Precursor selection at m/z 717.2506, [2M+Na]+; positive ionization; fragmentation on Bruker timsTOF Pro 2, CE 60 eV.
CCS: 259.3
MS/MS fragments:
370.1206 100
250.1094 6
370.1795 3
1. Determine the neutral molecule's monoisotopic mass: 347.1304
2. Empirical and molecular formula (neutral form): C17H21N3O3S
3. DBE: 9
